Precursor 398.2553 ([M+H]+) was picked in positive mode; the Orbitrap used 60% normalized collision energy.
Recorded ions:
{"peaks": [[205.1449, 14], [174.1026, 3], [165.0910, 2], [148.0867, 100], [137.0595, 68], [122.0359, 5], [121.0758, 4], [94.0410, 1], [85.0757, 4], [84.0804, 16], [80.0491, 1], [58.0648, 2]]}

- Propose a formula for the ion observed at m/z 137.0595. C8H9O2+
- Give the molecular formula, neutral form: C22H31N5O2
- How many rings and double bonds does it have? 10
- Annotated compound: 1-{6-[(4-ETHOXY-3-METHOXYPHENYL)METHYL]-5H,6H,7H,8H-PYRIDO[4,3-D]PYRIMIDIN-2-YL}-4-METHYLPIPERAZINE
- Tentative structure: CCOc1ccc(CN2CCc3nc(N4CCN(C)CC4)ncc3C2)cc1OC
